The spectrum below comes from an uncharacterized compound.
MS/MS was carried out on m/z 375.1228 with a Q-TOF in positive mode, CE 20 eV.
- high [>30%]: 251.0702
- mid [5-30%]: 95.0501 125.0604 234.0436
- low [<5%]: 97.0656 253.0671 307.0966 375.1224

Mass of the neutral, [M+H]+ basis: 375.1228 - 1.0073 = 374.1155 Da
Elemental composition C18H19ClN4O3 (+2.6 ppm, RDBE 11), picked from 131 formulas within 10 ppm.
Product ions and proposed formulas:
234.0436 C11H9ClN3O+, loss of C7H11NO2
125.0604 C7H9O2+, loss of C11H11ClN4O
95.0501 C6H7O+, loss of C12H13ClN4O2
In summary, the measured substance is COCC(NC(=O)Nc1nn(-c2ccccc2Cl)cc1C)c1ccco1, of composition C18H19ClN4O3.
